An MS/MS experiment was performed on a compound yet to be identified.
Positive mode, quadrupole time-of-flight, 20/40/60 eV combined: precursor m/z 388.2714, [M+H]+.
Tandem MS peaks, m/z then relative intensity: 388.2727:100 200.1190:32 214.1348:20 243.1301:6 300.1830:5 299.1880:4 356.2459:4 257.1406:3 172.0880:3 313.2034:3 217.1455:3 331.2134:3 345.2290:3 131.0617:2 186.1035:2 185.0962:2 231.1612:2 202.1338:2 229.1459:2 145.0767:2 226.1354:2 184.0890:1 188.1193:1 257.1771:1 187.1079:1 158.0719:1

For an [M+H]+ ion, the uncharged species has mass 388.2714 - 1.0073 = 387.2641 Da.
20 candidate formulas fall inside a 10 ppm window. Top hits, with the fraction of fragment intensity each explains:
C12H35FN9O2P +1.5 ppm, 46%
C21H33N5O2 +1.8 ppm, 94%
C16H31F2N9 -7.6 ppm, 33%
C26H33N3 -8.6 ppm, 65%
C21H38FNO2S +8.8 ppm, 34%
Assigning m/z 300.1830 as C16H22N5O+ works for C21H33N5O2; the same peak has no subformula in C26H33N3.
With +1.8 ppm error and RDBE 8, C21H33N5O2 fits the fragments better than the alternatives.
Main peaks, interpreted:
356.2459 C20H30N5O+, loss of methanol (CH4O)
300.1830 C16H22N5O+, loss of C5H12O
299.1880 C17H23N4O+, loss of C4H11NO
257.1406 C14H17N4O+, loss of C7H17NO
214.1348 C13H16N3+, loss of C8H18N2O2
200.1190 C12H14N3+, loss of C9H20N2O2
172.0880 C10H10N3+, loss of C11H24N2O2
The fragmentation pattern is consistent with COC(C)(C)CC(=O)N1CC2(CN(C)CC2c2ccnc(N3CCCC3)n2)C1, formula C21H33N5O2.
